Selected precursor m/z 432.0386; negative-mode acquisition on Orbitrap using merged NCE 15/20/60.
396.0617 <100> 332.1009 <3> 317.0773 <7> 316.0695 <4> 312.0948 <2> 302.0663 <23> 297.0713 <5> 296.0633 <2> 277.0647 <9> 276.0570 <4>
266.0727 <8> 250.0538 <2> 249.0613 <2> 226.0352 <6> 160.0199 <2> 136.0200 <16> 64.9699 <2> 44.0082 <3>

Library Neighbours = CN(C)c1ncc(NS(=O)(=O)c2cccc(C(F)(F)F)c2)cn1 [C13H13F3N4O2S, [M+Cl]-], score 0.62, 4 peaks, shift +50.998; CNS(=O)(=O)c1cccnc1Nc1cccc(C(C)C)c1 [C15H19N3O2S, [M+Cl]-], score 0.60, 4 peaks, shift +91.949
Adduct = [M+Cl]-
Candidate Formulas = C14H21ClNO8P (-0.3 ppm), C14H24Cl2F3NS2 (+3.2 ppm), C17H14F3N3O3S (-4.0 ppm); 98 CHNOPSFCl formulas within 5 ppm
Formula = C17H14F3N3O3S
Neutral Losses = ClH (hydrogen chloride) to 396.0617
Smiles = COc1ccc(-c2cc(C(F)F)nn2-c2ccc(S(N)(=O)=O)cc2)cc1F
Name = Deracoxib
